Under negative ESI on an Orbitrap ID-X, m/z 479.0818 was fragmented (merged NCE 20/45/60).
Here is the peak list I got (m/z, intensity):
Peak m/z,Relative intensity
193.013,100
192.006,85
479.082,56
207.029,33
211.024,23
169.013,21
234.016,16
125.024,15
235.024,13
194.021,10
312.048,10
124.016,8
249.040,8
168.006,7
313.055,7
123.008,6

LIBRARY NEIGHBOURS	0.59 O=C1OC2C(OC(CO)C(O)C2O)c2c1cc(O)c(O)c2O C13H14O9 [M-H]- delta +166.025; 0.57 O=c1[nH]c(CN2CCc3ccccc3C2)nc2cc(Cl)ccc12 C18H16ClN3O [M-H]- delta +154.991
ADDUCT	[M-H]-
FORMULA	C21H20O13
FRAGMENTS	211.024 C9H7O6-, 207.029 C10H7O5-, 193.013 C9H5O5-, 192.006 C9H4O5-, 169.013 C7H5O5-
GROUPS	ester; lactone; phenol; alcohol; methoxy; benzene ring
SMILES	c1(O)cc(C(=O)OCC2OC3c4c(cc(O)c(OC)c4O)C(=O)OC3C(O)C2O)cc(O)c1O
NAME	11-o-Galloylbergenin
REPORTED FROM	Peltophorum africanum, Mallotus japonicus, Lotus japonicus, Lotus corniculatus, among others
